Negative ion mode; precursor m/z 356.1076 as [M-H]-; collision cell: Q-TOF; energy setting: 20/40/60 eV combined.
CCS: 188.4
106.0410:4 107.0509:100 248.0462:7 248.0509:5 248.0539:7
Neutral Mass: 357.1147
Formula: C18H19N3O3S
Rdbe: 11
Smiles: c1(C)ccccc1OCCNC(=O)CCc1nnc(-c2ccsc2)o1
